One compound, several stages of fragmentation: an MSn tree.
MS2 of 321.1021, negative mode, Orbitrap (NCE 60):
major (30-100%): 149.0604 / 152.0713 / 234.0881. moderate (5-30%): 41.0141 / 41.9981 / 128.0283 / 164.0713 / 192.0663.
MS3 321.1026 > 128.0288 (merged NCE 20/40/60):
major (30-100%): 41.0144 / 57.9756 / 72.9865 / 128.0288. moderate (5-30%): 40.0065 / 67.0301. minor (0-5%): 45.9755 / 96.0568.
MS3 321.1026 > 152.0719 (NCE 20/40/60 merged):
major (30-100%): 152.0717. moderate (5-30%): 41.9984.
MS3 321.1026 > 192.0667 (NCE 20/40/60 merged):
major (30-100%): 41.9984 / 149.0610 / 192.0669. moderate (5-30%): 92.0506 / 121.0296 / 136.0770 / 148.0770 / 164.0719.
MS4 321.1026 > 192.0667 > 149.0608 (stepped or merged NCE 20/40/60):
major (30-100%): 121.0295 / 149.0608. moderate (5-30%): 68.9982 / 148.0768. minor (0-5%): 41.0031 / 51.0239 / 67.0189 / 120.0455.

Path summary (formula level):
C14H17N4O3S- -(C10H11NO3)-> C4H6N3S-
C14H17N4O3S- -(C6H7N3OS)-> C8H10NO2-
C14H17N4O3S- -(C4H7N3S)-> C10H10NO3- -(CHNO)-> C9H9O2-
{"adduct": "[M-H]-", "formula": "C14H18N4O3S", "smiles": "CCc1nnc(NC(=O)CN2C(=O)C3CCCCC3C2=O)s1"}
